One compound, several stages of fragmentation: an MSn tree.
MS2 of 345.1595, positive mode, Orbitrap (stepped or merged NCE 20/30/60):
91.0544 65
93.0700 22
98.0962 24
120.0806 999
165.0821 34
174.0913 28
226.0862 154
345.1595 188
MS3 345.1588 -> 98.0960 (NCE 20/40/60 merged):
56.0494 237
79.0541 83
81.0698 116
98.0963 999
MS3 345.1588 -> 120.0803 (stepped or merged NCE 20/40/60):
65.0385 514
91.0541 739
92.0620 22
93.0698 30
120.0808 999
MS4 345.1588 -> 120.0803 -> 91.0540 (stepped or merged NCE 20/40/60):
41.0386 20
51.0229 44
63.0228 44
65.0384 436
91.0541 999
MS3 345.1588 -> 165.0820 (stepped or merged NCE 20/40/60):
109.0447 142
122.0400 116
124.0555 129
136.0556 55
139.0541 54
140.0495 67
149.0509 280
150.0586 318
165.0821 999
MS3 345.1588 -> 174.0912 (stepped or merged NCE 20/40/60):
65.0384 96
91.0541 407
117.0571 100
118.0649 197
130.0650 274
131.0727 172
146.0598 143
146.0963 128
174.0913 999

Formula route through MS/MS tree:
C22H21N2O2+ -(C14H11NO2)-> C8H10N+ -(CH3N)-> C7H7+
C22H21N2O2+ -(C11H9NO)-> C11H12NO+
Q: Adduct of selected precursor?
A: [M+H]+
Q: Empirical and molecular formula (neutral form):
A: C22H20N2O2
Q: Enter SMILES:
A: Cc1ccccc1N1CC(C(=O)Nc2ccc3ccccc3c2)CC1=O
